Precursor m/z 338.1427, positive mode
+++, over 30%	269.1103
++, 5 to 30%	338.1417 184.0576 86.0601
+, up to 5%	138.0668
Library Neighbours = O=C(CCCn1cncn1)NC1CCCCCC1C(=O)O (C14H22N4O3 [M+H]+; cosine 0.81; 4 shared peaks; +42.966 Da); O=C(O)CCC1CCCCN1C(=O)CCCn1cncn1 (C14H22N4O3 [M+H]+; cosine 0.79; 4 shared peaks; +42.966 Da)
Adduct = [M+H]+
Candidate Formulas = C15H17F2N5O2 (+1.2 ppm), C10H17F6N5O (+5.0 ppm), C7H22ClF2N9S (-6.3 ppm), C14H27NO4S2 (-8.1 ppm); 51 CHNOPSFCl formulas within 10 ppm
Formula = C15H17F2N5O2
Fragments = 269.1103 C13H15F2N2O2+; 184.0576 C9H8F2NO+; 86.0601 C4H8NO+
Name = N-{2-[(2,4-difluorophenyl)formamido]ethyl}-4-(1H-1,2,4-triazol-1-yl)butanamide
Smiles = O=C(CCCn1cncn1)NCCNC(=O)c1ccc(F)cc1F
Instrument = Bruker timsTOF Pro 2
Collision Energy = 20 eV
Ccs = 172.3
